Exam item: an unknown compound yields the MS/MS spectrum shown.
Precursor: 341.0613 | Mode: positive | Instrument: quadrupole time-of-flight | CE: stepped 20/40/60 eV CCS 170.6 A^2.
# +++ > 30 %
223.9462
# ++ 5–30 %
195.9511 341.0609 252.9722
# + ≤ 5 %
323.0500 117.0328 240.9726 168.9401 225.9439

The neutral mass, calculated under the [M+H]+ assumption, is 341.0613 - 1.0073 = 340.0540 Da.
The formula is C13H17BrN4O2 (+1.6 ppm, RDBE 7).
Explaining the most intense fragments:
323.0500 C13H16BrN4O+, loss of water (H2O)
252.9722 C8H6BrN4O+, loss of C5H12O
240.9726 C7H6BrN4O+, loss of C6H12O
223.9462 C7H3BrN3O+, loss of C6H15NO
195.9511 C6H3BrN3+, loss of C7H15NO2
The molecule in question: 6-bromo-N-(2-hydroxy-3,3-dimethylbutyl)pyrazolo[1,5-a]pyrimidine-3-carboxamide (C13H17BrN4O2), SMILES CC(C)(C)C(O)CNC(=O)c1cnn2cc(Br)cnc12.
